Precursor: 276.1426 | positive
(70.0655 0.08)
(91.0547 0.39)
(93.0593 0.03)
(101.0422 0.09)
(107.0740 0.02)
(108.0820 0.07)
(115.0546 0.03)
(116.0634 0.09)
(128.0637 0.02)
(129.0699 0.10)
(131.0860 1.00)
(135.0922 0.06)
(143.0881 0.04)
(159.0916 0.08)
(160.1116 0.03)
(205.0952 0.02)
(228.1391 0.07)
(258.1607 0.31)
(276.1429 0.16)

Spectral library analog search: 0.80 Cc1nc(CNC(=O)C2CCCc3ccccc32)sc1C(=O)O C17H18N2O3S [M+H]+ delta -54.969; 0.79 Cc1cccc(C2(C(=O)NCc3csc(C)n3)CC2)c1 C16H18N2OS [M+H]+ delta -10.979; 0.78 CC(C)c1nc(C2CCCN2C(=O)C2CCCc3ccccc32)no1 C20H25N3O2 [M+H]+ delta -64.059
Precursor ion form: [M+H-H2O]+
Candidate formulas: C13H24FNO3S (-0.7 ppm), C9H23N7S2 (+0.9 ppm), C16H23NO2S (+3.2 ppm), C12H23NO7 (-5.3 ppm); 15 CHNOPSFCl formulas within 10 ppm
What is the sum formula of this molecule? C16H23NO2S
Rings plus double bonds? 6
Report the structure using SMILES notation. CSCC(C)(O)CNC(=O)C1CCCc2ccccc21
Which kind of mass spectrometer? Bruker timsTOF Pro 2
Collision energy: stepped 20/40/60 eV
Collision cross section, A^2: 167.3
